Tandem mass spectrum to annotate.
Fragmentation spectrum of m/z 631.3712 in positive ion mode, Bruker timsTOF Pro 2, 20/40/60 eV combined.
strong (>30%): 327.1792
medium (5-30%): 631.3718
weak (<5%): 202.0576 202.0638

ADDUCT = [2M+Na]+
FORMULA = C16H24N4O2
NAME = 1-cycloheptyl-N-(3-methyl-1H-pyrazol-5-yl)-5-oxopyrrolidine-3-carboxamide
SMILES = Cc1cc(NC(=O)C2CC(=O)N(C3CCCCCC3)C2)[nH]n1
